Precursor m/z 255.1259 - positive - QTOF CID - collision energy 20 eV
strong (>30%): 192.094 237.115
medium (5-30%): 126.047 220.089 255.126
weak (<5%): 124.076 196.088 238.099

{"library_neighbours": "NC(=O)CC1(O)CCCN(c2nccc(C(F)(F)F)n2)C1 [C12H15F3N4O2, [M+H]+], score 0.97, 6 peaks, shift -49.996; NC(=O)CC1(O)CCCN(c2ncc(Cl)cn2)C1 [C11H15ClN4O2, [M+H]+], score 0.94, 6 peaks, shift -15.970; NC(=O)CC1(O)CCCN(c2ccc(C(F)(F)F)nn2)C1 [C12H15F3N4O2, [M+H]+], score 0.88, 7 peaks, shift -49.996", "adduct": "[M+H]+", "neutral_mass": "254.1179", "formula": "C11H15FN4O2", "neutral_losses": "H2O (water) to 237.115", "smiles": "NC(=O)CC1(O)CCCN(c2ncc(F)cn2)C1"}
